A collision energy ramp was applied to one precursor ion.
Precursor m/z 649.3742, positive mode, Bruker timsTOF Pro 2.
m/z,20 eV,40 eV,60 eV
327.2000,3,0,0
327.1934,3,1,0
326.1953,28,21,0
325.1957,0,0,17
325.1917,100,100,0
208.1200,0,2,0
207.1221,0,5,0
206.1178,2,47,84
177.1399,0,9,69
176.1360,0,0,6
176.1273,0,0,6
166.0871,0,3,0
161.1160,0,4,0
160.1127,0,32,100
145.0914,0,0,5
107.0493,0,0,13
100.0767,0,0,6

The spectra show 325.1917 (C20H25N2O2+) as the strongest signal at low energy, with 160.1127 (C11H14N+) taking its place at high energy.
adduct	[2M+H]+
fragments	325.1917 C20H25N2O2+; 206.1178 C12H16NO2+; 177.1399 C11H17N2+; 160.1127 C11H14N+; 107.0493 C7H7O+
formula	C20H24N2O2
smiles	CC1CN(C)c2ccccc2CN1C(=O)CCc1ccc(O)cc1
